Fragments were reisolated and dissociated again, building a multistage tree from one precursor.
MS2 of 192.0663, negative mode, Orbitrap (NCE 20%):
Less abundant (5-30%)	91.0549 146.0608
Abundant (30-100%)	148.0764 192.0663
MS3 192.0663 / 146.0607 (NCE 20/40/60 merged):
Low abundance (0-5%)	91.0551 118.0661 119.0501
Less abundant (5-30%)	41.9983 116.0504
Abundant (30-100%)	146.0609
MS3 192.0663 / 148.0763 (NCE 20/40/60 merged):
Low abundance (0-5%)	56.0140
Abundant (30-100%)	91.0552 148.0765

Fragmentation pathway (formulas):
C10H10NO3-, minus CH2O2 gives C9H8NO-
C10H10NO3-, minus CO2 gives C9H10NO-
Ion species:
[M-H]-
Formula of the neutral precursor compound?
C10H11NO3
Any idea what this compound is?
3-Methylhippuric acid
Structure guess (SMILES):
Cc1cccc(C(=O)NCC(=O)O)c1
